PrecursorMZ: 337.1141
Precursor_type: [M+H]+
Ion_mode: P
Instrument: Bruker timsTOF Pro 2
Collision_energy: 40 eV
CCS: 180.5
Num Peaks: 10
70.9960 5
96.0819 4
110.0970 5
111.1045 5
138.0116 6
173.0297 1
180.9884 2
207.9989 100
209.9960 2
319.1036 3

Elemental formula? C17H21ClN2OS. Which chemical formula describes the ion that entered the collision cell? C17H22ClN2OS+. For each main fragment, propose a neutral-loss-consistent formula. 207.9989 C10H7ClNS+; 111.1045 C7H13N+; 110.0970 C7H12N+. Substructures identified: alcohol; tertiary amine; benzene ring; pyrrolidine; thiazole; aryl chloride. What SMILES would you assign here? CC(C)(O)C1CCCN1Cc1csc(-c2ccc(Cl)cc2)n1.
